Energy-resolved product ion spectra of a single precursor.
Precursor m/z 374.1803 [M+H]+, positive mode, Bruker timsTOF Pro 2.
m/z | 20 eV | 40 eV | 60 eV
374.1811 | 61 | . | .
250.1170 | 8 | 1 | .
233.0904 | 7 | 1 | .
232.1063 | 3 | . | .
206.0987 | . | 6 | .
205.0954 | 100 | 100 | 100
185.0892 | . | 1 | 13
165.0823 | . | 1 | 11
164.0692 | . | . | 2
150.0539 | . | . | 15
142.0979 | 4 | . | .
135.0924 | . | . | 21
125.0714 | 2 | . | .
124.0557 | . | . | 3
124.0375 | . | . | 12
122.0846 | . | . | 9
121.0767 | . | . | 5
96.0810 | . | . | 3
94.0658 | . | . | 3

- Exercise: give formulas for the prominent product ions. 205.0954 C9H12F3N2+; 165.0823 C9H10FN2+
- Which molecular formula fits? C16H22F3N5O2
- Give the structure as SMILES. Cc1nc(C(C)(C)NC(=O)C(C)c2c(C)nn(CC(F)(F)F)c2C)no1
